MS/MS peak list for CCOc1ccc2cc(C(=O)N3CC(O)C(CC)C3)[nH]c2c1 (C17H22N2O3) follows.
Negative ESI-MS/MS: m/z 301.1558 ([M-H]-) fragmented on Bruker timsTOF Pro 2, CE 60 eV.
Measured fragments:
- high (over 30%): 131.0369 [C8H5NO-], 130.0298 [C8H4NO-]
- mid (5 to 30%): 158.0247 [C9H4NO2-], 144.0465 [C9H6NO-]
- low (up to 5%): 158.0610 [C10H8NO-]
